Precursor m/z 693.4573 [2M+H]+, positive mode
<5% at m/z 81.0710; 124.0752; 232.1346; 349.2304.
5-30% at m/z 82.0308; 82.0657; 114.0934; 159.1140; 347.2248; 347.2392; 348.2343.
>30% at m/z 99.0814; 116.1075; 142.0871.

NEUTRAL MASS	346.2256
FORMULA	C20H30N2O3
FRAGMENTS	142.0871 C7H12NO2+, 116.1075 C6H14NO+, 99.0814 C6H11O+
SMILES	COc1cccc(C2(CNC(=O)N3CCC(CCO)C3)CCCC2)c1
INSTRUMENT	Bruker timsTOF Pro 2
COLLISION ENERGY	60 eV
CCS	271.1
